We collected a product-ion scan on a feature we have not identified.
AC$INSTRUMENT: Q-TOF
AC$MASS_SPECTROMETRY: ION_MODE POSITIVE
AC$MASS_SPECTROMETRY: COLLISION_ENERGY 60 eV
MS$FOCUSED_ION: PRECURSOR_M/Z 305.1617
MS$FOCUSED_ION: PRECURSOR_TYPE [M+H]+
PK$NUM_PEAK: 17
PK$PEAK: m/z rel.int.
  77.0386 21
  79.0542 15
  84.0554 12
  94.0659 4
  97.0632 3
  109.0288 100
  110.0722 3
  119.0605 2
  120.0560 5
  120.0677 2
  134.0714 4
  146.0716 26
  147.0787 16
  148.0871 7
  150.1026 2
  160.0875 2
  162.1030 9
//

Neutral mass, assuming [M+H]+: 305.1617 - 1.0073 = 304.1544 Da.
How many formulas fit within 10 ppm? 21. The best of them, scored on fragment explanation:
C12H21FN4O4 -0.9 ppm, 70%
C13H25N2O4P -2.5 ppm, 92%
C15H20N4O3 +2.9 ppm, 100%
C9H21N8O2P +6.3 ppm, 88%
C10H18F2N8O -9.0 ppm, 88%
Going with C15H20N4O3 here - most fragments fit it, +2.9 ppm off, RDBE 8.
The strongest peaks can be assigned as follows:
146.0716 C8H8N3+, loss of C7H13NO3
109.0288 C6H5O2+, loss of C9H16N4O
84.0554 C3H6N3+, loss of C12H15NO3
79.0542 C6H7+, loss of C9H14N4O3
77.0386 C6H5+, loss of C9H16N4O3
Structural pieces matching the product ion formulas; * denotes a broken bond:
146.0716 *C1CC(c2nncn2C)CC1*
109.0288 *C(=O)c1ccc(C)o1
84.0554 *c1nncn1C
Hence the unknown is Cc1ccc(C(=O)NCC2CC(c3nncn3C)CC2O)o1, corresponding to C15H20N4O3.
Other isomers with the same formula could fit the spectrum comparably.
